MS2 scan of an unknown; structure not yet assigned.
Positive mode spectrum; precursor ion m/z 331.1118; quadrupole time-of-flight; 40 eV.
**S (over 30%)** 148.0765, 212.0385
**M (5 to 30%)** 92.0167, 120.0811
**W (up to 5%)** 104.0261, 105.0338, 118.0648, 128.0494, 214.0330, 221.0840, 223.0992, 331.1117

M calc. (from [M+H]+): 331.1118 - 1.0073 = 330.1045 Da
Mass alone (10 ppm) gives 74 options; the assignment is C17H18N2O3S, error +2.2 ppm, RDBE 10.
Peak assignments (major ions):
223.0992 C15H13NO+, loss of C2H6NO2S
212.0385 C9H10NO3S+, loss of C8H9N
148.0765 C9H10NO+, loss of C8H9NO2S
120.0811 C8H10N+, loss of C9H9NO3S
92.0167 C2H6NOS+, loss of C15H13NO2
Parts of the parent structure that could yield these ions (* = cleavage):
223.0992 *c1ccc(C(=O)N2CCc3ccccc32)cc1
212.0385 *C(=O)c1ccc(S(=O)(=O)N(C)C)cc1
148.0765 *C(=O)N1CCc2ccccc21
120.0811 *N1CCc2ccccc21
Identified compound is 4-(2,3-dihydro-1H-indole-1-carbonyl)-N,N-dimethylbenzene-1-sulfonamide; C17H18N2O3S; O=S(=O)(c1ccc(C(=O)N2CCc3ccccc32)cc1)N(C)C
